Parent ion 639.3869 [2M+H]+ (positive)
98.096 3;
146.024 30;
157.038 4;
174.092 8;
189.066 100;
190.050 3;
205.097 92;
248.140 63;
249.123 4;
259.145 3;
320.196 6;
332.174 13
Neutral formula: C17H25N3O3
Which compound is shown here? 1-[3-(3,3-dimethylmorpholine-4-carbonyl)phenyl]-3-(propan-2-yl)urea
Inferred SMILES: CC(C)NC(=O)Nc1cccc(C(=O)N2CCOCC2(C)C)c1
MS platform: Bruker timsTOF Pro 2
Collision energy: 60 eV
CCS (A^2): 252.9
